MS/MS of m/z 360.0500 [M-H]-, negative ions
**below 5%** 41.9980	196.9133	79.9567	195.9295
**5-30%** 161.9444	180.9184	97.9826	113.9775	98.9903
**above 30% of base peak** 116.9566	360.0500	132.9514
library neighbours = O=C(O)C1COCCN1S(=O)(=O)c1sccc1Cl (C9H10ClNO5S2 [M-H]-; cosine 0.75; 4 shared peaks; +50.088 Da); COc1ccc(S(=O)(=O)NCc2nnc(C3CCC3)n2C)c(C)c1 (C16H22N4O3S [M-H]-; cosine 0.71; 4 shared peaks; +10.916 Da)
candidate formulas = C15H20ClNO3S2 (-0.1 ppm), C10H12ClF4N5O3 (+2.2 ppm), C11H21FNO5PS2 (-2.8 ppm), C11H18F2NO6PS (+3.4 ppm); 61 CHNOPSFCl formulas within 5 ppm
formula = C15H20ClNO3S2
fragments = 180.9184 C4H2ClO2S2-; 116.9566 C4H2ClS-; 41.9980 CNO-
groups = amide; sulfonamide; thiophene; aryl chloride
smiles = O=C(NS(=O)(=O)c1sccc1Cl)C1CCC2CCCCC2C1
instrument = Orbitrap ID-X
collision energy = 45% (normalized)
